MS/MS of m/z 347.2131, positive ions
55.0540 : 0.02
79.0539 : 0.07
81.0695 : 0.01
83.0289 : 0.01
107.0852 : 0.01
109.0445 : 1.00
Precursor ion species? [M+H]+. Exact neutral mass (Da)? 346.2057. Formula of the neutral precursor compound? C20H27FN2O2. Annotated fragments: 109.0445 C7H6F+, 79.0539 C6H7+. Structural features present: amide, lactam, benzene ring, aryl fluoride. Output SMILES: C1(CCC(=O)NCC2CC(=O)N(Cc3ccc(F)cc3)C2)CCCC1. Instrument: Orbitrap ID-X. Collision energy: NCE 60%.
